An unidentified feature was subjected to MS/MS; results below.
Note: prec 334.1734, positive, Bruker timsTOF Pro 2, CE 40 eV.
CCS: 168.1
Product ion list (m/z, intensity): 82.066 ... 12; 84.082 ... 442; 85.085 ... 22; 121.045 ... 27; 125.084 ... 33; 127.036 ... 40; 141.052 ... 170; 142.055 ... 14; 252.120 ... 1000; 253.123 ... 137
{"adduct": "[M+H]+", "precursor_ion": "C18H22F2N3O+", "fragments": "252.120 C14H16F2NO+, 141.052 C8H7F2+, 127.036 C7H5F2+, 125.084 C7H11NO+, 84.082 C5H10N+", "formula": "C18H21F2N3O", "groups": "amide; benzene ring; pyrrolidine; imidazole; aryl fluoride", "smiles": "Cc1nccn1CC1CCCN1C(=O)CCc1cc(F)ccc1F"}
